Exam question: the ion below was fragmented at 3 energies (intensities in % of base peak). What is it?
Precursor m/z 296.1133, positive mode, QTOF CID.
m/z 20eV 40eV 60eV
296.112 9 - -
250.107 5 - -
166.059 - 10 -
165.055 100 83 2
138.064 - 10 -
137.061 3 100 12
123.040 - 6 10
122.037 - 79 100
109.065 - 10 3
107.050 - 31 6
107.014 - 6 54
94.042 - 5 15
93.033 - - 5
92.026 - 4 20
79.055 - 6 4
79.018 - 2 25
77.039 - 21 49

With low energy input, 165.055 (C9H9O3+) is the prominent product ion; with high energy input, 122.037 (C7H6O2+) is.
{"adduct": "[M+H]+", "fragments": "165.055 C9H9O3+; 137.061 C8H9O2+; 122.037 C7H6O2+; 109.065 C7H9O+; 107.050 C7H7O+; 94.042 C6H6O+; 92.026 C6H4O+; 79.018 C5H3O+", "formula": "C14H17NO6", "smiles": "C1COC(C(=O)O)CN1C(=O)c1cc(OC)cc(OC)c1"}
